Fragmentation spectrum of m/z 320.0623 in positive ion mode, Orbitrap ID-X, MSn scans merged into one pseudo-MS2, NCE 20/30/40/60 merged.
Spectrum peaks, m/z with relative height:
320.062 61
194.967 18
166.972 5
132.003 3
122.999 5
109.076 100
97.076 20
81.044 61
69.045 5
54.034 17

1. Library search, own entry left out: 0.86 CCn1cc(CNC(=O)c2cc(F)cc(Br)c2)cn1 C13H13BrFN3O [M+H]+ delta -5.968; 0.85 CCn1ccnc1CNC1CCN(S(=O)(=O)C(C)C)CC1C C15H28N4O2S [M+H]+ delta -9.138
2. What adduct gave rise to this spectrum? [M+H]+
3. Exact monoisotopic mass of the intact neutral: 319.0546
4. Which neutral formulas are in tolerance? C15H14ClN3OS (+1.3 ppm), C8H13F3N3O5P (+1.7 ppm), C11H15FN3O3PS (-1.7 ppm), C14H14N3O2PS (+1.8 ppm); 35 CHNOPSFCl formulas within 5 ppm
5. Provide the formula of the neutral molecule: C15H14ClN3OS
6. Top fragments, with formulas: 194.967 C9H4ClOS+, 166.972 C8H4ClS+, 132.003 C8H4S+, 109.076 C6H9N2+, 97.076 C5H9N2+, 81.044 C4H5N2+, 69.045 C3H5N2+
7. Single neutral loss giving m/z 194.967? C6H11N3
8. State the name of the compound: 3-chloro-N-[(1-ethyl-1H-pyrazol-4-yl)methyl]-1-benzothiophene-2-carboxamide
9. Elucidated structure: CCn1cc(CNC(=O)c2sc3ccccc3c2Cl)cn1
